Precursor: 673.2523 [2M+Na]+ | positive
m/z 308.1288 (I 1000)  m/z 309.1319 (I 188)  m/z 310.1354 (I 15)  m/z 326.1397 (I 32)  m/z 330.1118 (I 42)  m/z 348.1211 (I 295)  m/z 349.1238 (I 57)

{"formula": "C19H19NO4", "precursor_ion": "C38H38N2NaO8+", "rdbe": "11", "name": "1-(2,3-dihydro-1,4-benzodioxine-6-carbonyl)-4-methyl-1,2,3,4-tetrahydroquinolin-8-ol", "smiles": "CC1CCN(C(=O)c2ccc3c(c2)OCCO3)c2c(O)cccc21", "instrument": "Bruker timsTOF Pro 2", "collision_energy": "60 eV", "ccs": "262.1"}
